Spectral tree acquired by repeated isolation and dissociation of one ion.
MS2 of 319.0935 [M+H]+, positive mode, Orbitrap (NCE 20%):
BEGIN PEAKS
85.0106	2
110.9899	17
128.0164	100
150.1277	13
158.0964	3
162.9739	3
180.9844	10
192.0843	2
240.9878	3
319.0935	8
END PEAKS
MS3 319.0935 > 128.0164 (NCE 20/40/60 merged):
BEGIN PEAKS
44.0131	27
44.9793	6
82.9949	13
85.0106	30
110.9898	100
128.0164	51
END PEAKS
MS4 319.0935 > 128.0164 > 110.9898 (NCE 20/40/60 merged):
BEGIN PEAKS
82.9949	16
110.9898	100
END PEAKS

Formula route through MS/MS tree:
C16H19N2OS2+ -(C11H13NS)-> C5H6NOS+ -(H3N)-> C5H3OS+
- Deduce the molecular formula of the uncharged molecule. C16H18N2OS2
- SMILES: c1(C(=O)NC(=S)Nc2ccccc2C(C)CC)cccs1
